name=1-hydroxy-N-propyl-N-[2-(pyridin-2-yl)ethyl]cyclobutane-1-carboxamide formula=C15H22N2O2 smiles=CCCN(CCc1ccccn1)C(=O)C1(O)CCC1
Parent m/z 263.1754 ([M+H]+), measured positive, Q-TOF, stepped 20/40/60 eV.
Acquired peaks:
Strong [30-100%]: [263.176; 165.139; 106.066; 94.066]
Medium [5-30%]: [245.166; 152.108; 78.034; 72.081]
Weak [0-5%]: [71.049]
Ion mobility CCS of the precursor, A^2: 161.4
